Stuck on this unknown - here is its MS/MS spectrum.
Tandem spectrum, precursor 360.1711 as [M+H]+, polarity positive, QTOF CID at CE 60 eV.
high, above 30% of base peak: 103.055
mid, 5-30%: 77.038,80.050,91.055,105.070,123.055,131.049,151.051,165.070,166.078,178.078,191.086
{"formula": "C22H21N3O2", "smiles": "c1nc2c(c(=O)[nH]1)CN(C(=O)c1ccccc1CCc1ccccc1)CC2"}
